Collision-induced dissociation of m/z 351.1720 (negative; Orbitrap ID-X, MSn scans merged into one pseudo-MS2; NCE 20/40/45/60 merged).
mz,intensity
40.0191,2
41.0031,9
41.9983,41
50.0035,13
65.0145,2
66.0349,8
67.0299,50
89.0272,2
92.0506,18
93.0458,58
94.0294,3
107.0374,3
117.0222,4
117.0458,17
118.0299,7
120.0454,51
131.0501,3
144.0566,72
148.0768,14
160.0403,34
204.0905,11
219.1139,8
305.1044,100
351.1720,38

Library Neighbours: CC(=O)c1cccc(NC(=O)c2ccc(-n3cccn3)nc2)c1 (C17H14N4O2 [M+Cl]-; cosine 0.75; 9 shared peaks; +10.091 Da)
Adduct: [M-H]-
Candidate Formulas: C12H26FN6O3P (+1.3 ppm), C21H24N2O3 (+1.7 ppm), C9H24F4N8S (+3.4 ppm); 24 CHNOPSFCl formulas within 5 ppm
Formula: C21H24N2O3
Fragments: 305.1044 C19H15NO3-; 160.0403 C9H6NO2-; 120.0454 C7H6NO-; 93.0458 C5H5N2-; 41.9983 CNO-
Diagnostic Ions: 41.9983 = cyanate
Smiles: COc1ccc(N2CC(CNC(=O)CCc3ccccc3)CC2=O)cc1
